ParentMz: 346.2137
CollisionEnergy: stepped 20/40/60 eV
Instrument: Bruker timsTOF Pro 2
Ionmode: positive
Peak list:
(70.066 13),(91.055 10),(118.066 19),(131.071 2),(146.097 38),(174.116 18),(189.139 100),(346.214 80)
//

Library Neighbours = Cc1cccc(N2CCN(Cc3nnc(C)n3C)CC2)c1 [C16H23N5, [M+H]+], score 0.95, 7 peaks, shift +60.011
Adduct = [M+H]+
Formula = C19H27N3O3
Smiles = Cc1cccc(N2CCN(CCC(=O)N3CCCC3C(=O)O)CC2)c1
